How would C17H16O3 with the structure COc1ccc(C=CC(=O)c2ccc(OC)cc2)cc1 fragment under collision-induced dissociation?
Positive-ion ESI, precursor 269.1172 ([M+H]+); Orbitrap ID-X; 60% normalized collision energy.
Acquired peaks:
BEGIN PEAKS
53.038: 3.5
77.038: 13.8 [C6H5+]
79.054: 21.6 [C6H7+]
90.046: 6.4 [C7H6+]
92.025: 9.1 [C6H4O+]
95.049: 24.9 [C6H7O+]
103.054: 15.2 [C8H7+]
105.070: 10.7 [C8H9+]
107.049: 2.9 [C7H7O+]
109.064: 4.4 [C7H9O+]
118.041: 26.1 [C8H6O+]
125.059: 15.8
133.065: 100.0 [C9H9O+]
135.044: 71.2 [C8H7O2+]
161.060: 33.4 [C10H9O2+]
END PEAKS
